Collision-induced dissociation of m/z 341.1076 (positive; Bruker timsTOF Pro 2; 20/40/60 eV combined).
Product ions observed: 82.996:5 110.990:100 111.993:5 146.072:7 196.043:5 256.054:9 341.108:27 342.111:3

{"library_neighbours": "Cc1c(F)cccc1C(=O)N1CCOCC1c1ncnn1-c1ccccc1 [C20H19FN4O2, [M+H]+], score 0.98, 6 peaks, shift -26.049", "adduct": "[M+H]+", "formula": "C17H16N4O2S", "fragments": "196.043 C9H10NO2S+, 146.072 C8H8N3+, 110.990 C5H3OS+, 82.996 C4H3S+", "smiles": "O=C(c1ccsc1)N1CCOCC1c1ncnn1-c1ccccc1"}
